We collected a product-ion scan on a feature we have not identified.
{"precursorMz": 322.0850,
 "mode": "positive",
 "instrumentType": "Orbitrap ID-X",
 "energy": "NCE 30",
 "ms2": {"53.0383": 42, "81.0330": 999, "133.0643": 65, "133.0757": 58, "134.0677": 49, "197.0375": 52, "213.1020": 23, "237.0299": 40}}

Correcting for [M+H]+, the parent compound comes out at 322.0850 - 1.0073 = 321.0777 Da.
Tolerance 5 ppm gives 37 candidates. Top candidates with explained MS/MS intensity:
C11H13F2N3O6 +1.5 ppm, 93%
C14H15N3O4S -1.9 ppm, 97%
C13H13FN5O2P -4.3 ppm, 93%
C14H15N3O4S accounts for the largest share of fragment intensity and is selected (-1.9 ppm, RDBE 9).
Given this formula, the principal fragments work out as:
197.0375 C8H9N2O2S+, loss of C6H7NO2
133.0757 C8H9N2+, loss of C6H7NO4S
81.0330 C5H5O+, loss of C9H11N3O3S
53.0383 C4H5+, loss of C10H11N3O4S
Fragment-to-structure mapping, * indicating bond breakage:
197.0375 *CN1c2ccccc2N(C)S1(=O)=O
81.0330 *Cc1ccco1
The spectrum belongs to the C14H15N3O4S compound CN1c2ccccc2N(CC(=O)NCc2ccco2)S1(=O)=O.
